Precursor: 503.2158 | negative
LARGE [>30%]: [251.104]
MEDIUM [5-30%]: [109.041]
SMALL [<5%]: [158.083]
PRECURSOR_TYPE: [2M-H]-. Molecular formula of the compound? C12H16N2O4. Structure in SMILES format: O=C(NCC1(C(=O)O)CCOCC1)c1ccc[nH]1. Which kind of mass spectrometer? Bruker timsTOF Pro 2. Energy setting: 40 eV. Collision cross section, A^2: 210.9.
